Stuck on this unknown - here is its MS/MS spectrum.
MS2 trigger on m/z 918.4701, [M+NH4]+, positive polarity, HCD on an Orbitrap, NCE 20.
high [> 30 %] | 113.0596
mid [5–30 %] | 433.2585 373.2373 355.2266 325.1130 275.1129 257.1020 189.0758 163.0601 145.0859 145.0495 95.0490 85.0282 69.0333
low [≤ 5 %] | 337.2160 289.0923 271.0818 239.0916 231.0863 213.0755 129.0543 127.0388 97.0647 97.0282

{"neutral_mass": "900.4355", "fragments": "433.2585 C25H37O6+, 373.2373 C23H33O4+, 325.1130 C12H21O10+, 163.0601 C6H11O5+, 145.0495 C6H9O4+", "formula": "C44H68O19", "class": "Steroid lactones", "np_class": "Terpenoids > Steroids > Cardenolides", "name": "challenge-055", "smiles": "COC1CC(OC2CCC3(C)C(CCC4C3CCC3(C)C(C5=CC(=O)OC5)C(OC(C)=O)CC43O)C2)OC(C)C1OC1OC(COC2OC(CO)C(O)C(O)C2O)C(O)C(O)C1O", "reported_from": "Nerium oleander"}
